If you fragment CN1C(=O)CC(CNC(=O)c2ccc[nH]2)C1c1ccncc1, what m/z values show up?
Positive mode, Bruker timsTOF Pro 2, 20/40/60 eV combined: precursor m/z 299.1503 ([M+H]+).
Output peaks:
LARGE (> 30 %) | 94.0293 [C5H4NO+]; 189.1032 [C11H13N2O+]; 206.1296 [C11H16N3O+]; 299.1502 [C16H19N4O2+]
MEDIUM (5–30 %) | 80.0499 [C5H6N+]; 105.0454 [C6H5N2+]; 110.0606 [C6H8NO+]; 117.0581 [C8H7N+]; 130.0660 [C9H8N+]; 161.1083 [C10H13N2+]; 177.1032 [C10H13N2O+]; 232.1090 [C12H14N3O2+]
CCS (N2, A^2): 177.0
